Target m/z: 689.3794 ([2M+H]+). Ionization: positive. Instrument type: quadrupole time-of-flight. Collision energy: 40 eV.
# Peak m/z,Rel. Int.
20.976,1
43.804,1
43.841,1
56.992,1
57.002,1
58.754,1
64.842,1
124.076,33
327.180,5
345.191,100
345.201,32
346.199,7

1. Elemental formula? C18H24N4O3
2. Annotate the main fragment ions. 345.191 C18H25N4O3+, 124.076 C7H10NO+
3. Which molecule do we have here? 3-[(3-cyclopropyl-1,2,4-oxadiazol-5-yl)methyl]-1-[(5-methoxypyridin-3-yl)methyl]piperidin-3-ol
4. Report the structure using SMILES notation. COc1cncc(CN2CCCC(O)(Cc3nc(C4CC4)no3)C2)c1
